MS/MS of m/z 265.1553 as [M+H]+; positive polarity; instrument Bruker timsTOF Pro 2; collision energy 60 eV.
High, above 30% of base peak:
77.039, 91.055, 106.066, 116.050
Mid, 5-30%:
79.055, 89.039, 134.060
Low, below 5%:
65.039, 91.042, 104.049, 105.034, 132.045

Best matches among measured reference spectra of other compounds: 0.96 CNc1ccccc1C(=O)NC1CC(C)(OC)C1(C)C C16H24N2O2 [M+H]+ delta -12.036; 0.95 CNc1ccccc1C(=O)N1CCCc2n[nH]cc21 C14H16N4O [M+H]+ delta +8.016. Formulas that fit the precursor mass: C14H20N2O3 (+2.4 ppm), C14H20F4 (-7.9 ppm), C7H17FN8O2 (+8.2 ppm), C14H23ClF2 (+9.0 ppm); 12 CHNOPSFCl formulas within 10 ppm. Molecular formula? C14H20N2O3. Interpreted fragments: 116.050 C8H6N+; 91.055 C7H7+; 77.039 C6H5+. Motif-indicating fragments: 105.034 = benzoyl, 77.039 = phenyl. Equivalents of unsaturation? 6. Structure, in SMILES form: CNc1ccccc1C(=O)NCC1(O)CCOC1C.
